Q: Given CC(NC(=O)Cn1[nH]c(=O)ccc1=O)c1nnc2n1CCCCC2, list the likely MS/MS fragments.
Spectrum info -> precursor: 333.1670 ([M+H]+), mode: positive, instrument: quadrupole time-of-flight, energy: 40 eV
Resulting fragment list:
MID-SIZE PEAKS (5–30 %): m/z 96.0822; 122.0710; 125.0360; 151.1110; 165.0794; 178.0985; 179.0935; 179.1288; 181.1448; 193.1092; 193.1450; 206.1187
BIG PEAKS (> 30 %): m/z 138.1030; 150.1031; 164.1191; 221.1400
Collision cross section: 172.6
